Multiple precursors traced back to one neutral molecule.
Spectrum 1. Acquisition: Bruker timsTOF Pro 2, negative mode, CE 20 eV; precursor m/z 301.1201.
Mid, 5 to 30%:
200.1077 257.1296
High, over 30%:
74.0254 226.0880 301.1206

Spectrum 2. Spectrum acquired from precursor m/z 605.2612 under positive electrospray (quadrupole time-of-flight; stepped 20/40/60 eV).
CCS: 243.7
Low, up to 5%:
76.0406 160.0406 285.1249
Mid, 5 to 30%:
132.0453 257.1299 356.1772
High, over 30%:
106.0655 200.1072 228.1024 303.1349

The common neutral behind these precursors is 302.1274 from 301.1201 as [M-H]-, 302.1270 from 605.2612 as [2M+H]+.
Formula: C16H18N2O4
Fragments: from the [2M+H]+ precursor, 303.1349 C16H19N2O4+; 257.1299 C15H17N2O2+; 228.1024 C14H14NO2+; 200.1072 C13H14NO+; 106.0655 C7H8N+
Name: 2-{2-[4-(cyclopent-3-ene-1-amido)phenyl]acetamido}acetic acid
Smiles: O=C(O)CNC(=O)Cc1ccc(NC(=O)C2CC=CC2)cc1
